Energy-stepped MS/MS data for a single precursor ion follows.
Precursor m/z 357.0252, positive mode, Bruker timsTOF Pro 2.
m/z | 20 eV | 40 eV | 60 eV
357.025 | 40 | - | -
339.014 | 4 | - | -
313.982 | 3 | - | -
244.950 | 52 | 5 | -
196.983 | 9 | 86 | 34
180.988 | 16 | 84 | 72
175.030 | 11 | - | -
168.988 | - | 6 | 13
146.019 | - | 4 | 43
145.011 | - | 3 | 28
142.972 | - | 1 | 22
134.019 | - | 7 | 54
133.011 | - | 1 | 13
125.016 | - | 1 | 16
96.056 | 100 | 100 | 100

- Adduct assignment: [M+H]+
- Identify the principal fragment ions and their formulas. 244.950 C9H6ClO2S2+, 180.988 C9H6ClS+, 146.019 C9H6S+, 145.011 C9H5S+, 133.011 C8H5S+, 125.016 C7H6Cl+, 96.056 C4H6N3+
- Which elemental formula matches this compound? C13H13ClN4O2S2
- SMILES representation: Cc1sc2ccc(Cl)cc2c1S(=O)(=O)NC(C)c1nc[nH]n1
